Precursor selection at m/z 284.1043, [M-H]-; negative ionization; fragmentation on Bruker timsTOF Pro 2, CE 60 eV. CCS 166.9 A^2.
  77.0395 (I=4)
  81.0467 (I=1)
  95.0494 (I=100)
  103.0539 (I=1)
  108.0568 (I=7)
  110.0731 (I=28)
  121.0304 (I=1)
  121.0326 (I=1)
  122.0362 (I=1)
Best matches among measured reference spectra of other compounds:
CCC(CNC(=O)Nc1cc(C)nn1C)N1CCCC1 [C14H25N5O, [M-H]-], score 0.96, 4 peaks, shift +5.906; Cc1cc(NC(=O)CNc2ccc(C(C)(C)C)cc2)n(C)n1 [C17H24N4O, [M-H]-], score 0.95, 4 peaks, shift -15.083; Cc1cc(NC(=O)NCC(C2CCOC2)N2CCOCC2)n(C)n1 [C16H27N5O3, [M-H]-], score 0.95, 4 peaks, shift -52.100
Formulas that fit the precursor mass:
C15H15N3O3 (+0.8 ppm), C13H17F2N3S (+1.6 ppm), C8H21ClN5O2P (-2.0 ppm), C7H20ClN7OS (-8.0 ppm), C9H20ClN3O5 (+8.5 ppm); 29 CHNOPSFCl formulas within 10 ppm
Formula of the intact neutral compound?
C15H15N3O3
Major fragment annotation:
110.0731 C5H8N3-; 108.0568 C5H6N3-; 95.0494 C6H7O-; 77.0395 C6H5-
Connectivity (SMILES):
Cc1cc(NC(=O)C2Cc3ccccc3C(=O)O2)n(C)n1
What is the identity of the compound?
N-(1,3-dimethyl-1H-pyrazol-5-yl)-1-oxo-3,4-dihydro-1H-2-benzopyran-3-carboxamide
